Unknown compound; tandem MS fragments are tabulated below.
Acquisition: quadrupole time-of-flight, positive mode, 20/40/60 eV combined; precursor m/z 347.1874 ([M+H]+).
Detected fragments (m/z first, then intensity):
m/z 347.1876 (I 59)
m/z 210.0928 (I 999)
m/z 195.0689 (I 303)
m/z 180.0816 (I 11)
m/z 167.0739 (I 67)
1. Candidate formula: C21H22N4O
2. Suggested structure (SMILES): CN(c1ccccc1)c1ccccc1C(=O)NC1CCc2[nH]ncc2C1
